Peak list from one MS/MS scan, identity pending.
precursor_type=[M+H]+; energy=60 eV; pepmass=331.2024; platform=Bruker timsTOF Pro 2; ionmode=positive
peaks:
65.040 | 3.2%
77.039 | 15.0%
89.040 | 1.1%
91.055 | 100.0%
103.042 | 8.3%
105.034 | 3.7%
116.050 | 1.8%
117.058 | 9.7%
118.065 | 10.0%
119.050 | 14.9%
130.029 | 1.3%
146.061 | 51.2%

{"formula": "C19H26N2O3", "smiles": "COc1ccc(CN2CCOCC2C2CCCC2OC)cc1C#N"}
